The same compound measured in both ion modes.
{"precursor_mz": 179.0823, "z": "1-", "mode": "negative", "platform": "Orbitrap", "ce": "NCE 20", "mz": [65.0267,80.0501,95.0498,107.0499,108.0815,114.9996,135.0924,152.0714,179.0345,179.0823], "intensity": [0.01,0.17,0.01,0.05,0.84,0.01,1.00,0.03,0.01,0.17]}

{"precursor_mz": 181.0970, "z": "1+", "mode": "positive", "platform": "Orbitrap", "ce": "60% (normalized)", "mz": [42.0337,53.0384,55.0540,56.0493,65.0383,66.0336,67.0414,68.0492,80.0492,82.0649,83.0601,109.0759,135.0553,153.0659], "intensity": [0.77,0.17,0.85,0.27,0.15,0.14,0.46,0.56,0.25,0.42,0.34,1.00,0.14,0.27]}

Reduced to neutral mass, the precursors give 180.0896 from 179.0823 as [M-H]-; 180.0897 from 181.0970 as [M+H]+.
{"formula": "C9H12N2O2", "fragments": "from the [M+H]+ precursor, 153.0659 C7H9N2O2+, 109.0759 C6H9N2+, 83.0601 C4H7N2+, 55.0540 C4H7+, 53.0384 C4H5+", "smiles": "C1CCC1c1cnn(C)c1C(=O)O"}
